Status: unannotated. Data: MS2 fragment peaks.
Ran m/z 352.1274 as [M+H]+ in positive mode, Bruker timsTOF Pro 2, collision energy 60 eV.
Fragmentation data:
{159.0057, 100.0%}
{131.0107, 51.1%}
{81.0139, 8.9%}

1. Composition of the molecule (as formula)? C17H16F3N3O2
2. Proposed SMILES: Cc1noc(C23CCCC2CN(C(=O)c2c(F)ccc(F)c2F)C3)n1
